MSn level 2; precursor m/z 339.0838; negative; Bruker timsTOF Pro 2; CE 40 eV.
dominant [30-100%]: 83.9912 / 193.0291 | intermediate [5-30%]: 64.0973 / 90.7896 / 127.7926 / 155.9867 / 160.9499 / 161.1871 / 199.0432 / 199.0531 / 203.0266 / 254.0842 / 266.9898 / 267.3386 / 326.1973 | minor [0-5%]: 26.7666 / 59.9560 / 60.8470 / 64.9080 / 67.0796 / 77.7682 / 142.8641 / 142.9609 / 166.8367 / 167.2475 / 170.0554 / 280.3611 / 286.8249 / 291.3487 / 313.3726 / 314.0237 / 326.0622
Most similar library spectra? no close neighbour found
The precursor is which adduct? [M-H]-
Formula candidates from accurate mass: C15H20N2O3S2 (-1.3 ppm), C18H14ClFN4 (+5.8 ppm), C9H20Cl2F2N4O3 (+8.9 ppm); 95 CHNOPSFCl formulas within 10 ppm
Deduce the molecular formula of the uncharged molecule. C15H20N2O3S2
Fragment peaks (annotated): 266.9898 C10H7N2O3S2-; 199.0432 C9H11O3S-; 83.9912 C3H2NS-
What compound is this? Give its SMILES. C(CC)(NS(=O)(=O)c1ccc(OC(C)C)cc1)c1nccs1
